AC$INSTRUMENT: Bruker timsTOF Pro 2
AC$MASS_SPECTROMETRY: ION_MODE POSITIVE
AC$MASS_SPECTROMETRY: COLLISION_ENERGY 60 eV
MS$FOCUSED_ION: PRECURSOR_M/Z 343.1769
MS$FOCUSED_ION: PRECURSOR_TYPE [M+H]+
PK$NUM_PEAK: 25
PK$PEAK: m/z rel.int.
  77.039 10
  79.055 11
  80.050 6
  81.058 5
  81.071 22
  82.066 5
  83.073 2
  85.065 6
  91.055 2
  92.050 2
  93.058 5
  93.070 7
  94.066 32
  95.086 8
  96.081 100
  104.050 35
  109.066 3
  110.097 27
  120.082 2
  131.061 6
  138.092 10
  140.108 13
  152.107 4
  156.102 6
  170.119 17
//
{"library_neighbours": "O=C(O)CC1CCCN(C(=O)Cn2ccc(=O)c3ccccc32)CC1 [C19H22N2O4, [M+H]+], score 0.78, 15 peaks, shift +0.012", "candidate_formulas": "C15H31FO3S2 (-0.7 ppm), C18H22N4O3 (+1.3 ppm), C16H19FN8 (-6.0 ppm), C14H18N10O (+9.1 ppm); 49 CHNOPSFCl formulas within 10 ppm", "formula": "C18H22N4O3", "smiles": "O=C(O)CCC1CCCN(C(=O)Cn2cnc(-c3ccccc3)n2)C1"}
